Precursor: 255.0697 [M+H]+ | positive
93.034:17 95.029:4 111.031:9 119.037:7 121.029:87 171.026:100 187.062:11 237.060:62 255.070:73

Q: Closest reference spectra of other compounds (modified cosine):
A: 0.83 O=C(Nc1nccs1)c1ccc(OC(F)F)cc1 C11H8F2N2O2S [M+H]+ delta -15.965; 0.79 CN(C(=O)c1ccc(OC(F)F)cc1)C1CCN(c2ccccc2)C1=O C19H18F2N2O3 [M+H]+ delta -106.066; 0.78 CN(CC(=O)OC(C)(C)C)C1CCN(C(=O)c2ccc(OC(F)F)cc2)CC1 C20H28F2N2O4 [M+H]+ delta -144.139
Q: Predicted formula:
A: C10H8F2N4O2
Q: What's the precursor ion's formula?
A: C10H9F2N4O2+
Q: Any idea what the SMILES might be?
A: O=C(Nc1nnc[nH]1)c1ccc(OC(F)F)cc1
Q: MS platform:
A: Bruker timsTOF Pro 2
Q: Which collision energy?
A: 20/40/60 eV combined
